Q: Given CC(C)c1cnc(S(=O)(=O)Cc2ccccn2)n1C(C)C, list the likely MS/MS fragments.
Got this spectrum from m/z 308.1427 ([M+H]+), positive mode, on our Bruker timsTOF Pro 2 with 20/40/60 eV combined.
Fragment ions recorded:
65.040: 3.0;
69.046: 3.3;
92.050: 81.7 (C6H6N+);
93.058: 30.4 (C6H7N+);
95.061: 3.9;
96.069: 2.4;
99.002: 3.8;
108.045: 2.7;
110.061: 4.9;
111.092: 30.4 (C6H11N2+);
139.033: 3.6 (C6H7N2S+);
153.139: 34.8 (C9H17N2+);
156.012: 16.5 (C6H6NO2S+);
157.044: 3.2 (C6H9N2OS+);
160.088: 6.2;
186.103: 3.6;
202.135: 11.3;
244.182: 4.1;
266.096: 100.0 (C12H16N3O2S+);
308.144: 31.8 (C15H22N3O2S+)
CCS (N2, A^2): 169.1
